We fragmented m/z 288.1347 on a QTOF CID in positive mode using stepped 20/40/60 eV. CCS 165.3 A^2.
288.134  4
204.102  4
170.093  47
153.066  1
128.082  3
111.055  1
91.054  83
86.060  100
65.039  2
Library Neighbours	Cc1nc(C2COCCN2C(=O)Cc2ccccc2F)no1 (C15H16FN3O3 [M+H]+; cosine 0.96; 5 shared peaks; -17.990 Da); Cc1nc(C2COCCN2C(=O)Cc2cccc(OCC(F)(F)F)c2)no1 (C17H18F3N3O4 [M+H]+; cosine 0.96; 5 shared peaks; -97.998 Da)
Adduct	[M+H]+
Candidate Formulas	C15H17N3O3 (+1.5 ppm), C13H19F2N3S (+2.3 ppm), C13H22NO4P (-4.3 ppm); 28 CHNOPSFCl formulas within 10 ppm
Formula	C15H17N3O3
Smiles	Cc1nc(C2COCCN2C(=O)Cc2ccccc2)no1
